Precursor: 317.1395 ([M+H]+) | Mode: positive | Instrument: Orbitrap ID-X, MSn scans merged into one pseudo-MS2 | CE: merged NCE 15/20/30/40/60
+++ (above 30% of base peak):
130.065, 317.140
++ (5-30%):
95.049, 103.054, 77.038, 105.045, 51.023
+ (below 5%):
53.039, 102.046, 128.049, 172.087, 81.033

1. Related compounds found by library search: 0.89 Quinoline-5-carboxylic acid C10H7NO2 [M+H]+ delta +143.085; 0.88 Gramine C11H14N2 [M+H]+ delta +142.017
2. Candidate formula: C19H16N4O
3. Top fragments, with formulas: 130.065 C9H8N+; 77.038 C6H5+
4. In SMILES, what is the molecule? O=C(Cn1ccc2ccccc21)Nc1ccc(-c2ccn[nH]2)cc1
